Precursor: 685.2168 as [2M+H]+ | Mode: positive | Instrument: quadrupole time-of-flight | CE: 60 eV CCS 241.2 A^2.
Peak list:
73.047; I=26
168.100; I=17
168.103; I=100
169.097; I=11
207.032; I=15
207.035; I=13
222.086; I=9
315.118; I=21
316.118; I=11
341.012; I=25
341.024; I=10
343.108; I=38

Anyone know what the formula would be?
C15H19FN2O4S
Moieties:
lactone; tertiary amine; sulfonamide; benzene ring; piperidine; aryl fluoride
Resolved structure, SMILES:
O=C1OCCC1N1CCCC(NS(=O)(=O)c2cccc(F)c2)C1
